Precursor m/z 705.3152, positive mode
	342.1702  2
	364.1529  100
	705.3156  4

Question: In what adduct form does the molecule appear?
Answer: [2M+Na]+
Question: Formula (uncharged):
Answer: C20H23NO4
Question: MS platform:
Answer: Bruker timsTOF Pro 2
Question: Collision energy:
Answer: stepped 20/40/60 eV
Question: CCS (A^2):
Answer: 264.4
